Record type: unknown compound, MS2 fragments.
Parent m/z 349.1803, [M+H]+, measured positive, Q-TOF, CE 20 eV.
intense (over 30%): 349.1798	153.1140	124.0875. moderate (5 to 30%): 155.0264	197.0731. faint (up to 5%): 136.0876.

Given [M+H]+, one obtains M = 349.1803 - 1.0073 = 348.1730 Da.
Formula: C18H25ClN4O, +3.8 ppm, RDBE 8 (one of 50 candidates at 10 ppm).
My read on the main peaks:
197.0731 C11H14ClO+, loss of C7H12N4
155.0264 C8H8ClO+, loss of C10H18N4
153.1140 C7H13N4+, loss of C11H13ClO
136.0876 C7H10N3+, loss of C11H16ClNO
124.0875 C6H10N3+, loss of C12H16ClNO
Substructures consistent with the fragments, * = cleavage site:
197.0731 *C(C)c1ccc(OC(C)C)c(Cl)c1
153.1140 *NCc1nnc2n1CCCC2
136.0876 *Cc1nnc2n1CCCC2
124.0875 *c1nnc2n1CCCC2
ID: CC(C)Oc1ccc(C(C)NCc2nnc3n2CCCC3)cc1Cl  FORMULA: C18H25ClN4O
